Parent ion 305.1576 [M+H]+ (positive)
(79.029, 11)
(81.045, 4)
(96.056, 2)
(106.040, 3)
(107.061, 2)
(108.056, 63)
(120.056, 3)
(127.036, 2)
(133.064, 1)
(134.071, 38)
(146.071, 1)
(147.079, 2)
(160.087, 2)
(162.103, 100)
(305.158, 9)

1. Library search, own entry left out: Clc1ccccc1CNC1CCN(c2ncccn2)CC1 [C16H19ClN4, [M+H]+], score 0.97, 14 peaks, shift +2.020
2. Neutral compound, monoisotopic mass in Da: 304.1500
3. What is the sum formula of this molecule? C16H18F2N4
4. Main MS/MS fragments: 162.103 C9H12N3+, 134.071 C7H8N3+, 108.056 C5H6N3+
5. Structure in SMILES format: c1ccnc(N2CCC(NCc3cc(F)ccc3F)CC2)n1
6. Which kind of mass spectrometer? Bruker timsTOF Pro 2
7. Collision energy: 20/40/60 eV combined
8. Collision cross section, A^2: 169.3
